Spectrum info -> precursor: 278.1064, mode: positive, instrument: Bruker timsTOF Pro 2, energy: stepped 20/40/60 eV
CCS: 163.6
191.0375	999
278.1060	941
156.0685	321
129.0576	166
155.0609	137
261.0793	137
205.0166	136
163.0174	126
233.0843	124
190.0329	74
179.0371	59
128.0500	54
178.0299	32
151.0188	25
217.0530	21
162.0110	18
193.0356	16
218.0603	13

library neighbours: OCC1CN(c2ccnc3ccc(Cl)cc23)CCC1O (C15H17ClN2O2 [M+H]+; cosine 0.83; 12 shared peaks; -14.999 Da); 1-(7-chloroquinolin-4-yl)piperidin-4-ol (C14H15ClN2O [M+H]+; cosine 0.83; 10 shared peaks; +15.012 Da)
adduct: [M+H]+
formula: C14H16ClN3O
fragments: 261.0793 C14H14ClN2O+, 191.0375 C10H8ClN2+, 156.0685 C10H8N2+, 155.0609 C10H7N2+, 129.0576 C9H7N+
smiles: CC(C)(CNc1ccnc2cc(Cl)ccc12)C(N)=O
